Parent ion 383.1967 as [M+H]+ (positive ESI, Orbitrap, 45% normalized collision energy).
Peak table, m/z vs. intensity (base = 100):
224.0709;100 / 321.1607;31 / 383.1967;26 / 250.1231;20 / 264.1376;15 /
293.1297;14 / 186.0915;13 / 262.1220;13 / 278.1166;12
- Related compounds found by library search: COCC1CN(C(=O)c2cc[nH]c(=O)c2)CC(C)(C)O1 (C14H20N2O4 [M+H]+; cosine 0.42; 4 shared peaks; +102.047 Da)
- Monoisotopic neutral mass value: 382.1893
- Possible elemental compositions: C22H26N2O4 (+0.4 ppm), C15H32ClN4O3P (-1.7 ppm), C20H31O5P (-3.9 ppm), C17H35ClN2OS2 (+3.9 ppm), C15H28F6N2S (+4.4 ppm); 34 CHNOPSFCl formulas within 5 ppm
- What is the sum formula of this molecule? C22H26N2O4
- Assign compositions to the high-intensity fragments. 321.1607 C20H21N2O2+; 293.1297 C18H17N2O2+; 264.1376 C18H18NO+; 262.1220 C18H16NO+; 250.1231 C17H16NO+
- Which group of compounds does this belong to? Corynanthean-type alkaloids
- Putative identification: Nerbobscurine
- Propose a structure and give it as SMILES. CC=C1CN2CCC34C(=Nc5ccc(OC)cc53)C2CC1C4(CO)C(=O)OC
